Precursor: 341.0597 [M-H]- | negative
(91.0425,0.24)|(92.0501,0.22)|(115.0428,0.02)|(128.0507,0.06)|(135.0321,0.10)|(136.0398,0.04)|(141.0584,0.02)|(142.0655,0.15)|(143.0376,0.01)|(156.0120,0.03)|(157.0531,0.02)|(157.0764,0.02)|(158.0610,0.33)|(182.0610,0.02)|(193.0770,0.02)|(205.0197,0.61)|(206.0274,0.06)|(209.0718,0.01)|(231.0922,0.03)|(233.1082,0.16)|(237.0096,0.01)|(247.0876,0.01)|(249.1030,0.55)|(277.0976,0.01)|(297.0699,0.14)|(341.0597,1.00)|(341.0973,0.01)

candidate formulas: C10H9ClF2N10 (+0.4 ppm), C17H14N2O4S (-1.3 ppm), C9H16ClFN6O3S (-2.2 ppm), C12H17F2O7P (-3.0 ppm), C10H20ClN4O3PS (-3.7 ppm); 58 CHNOPSFCl formulas within 5 ppm
formula: C17H14N2O4S
neutral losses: CO2 (carbon dioxide) to 297.0699
rdbe: 12
smiles: Cc1cc(S(=O)(=O)Nc2cccc(C(=O)O)c2)c2ncccc2c1
instrument: Orbitrap ID-X, MSn scans merged into one pseudo-MS2
collision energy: NCE 20/30/40/60 merged
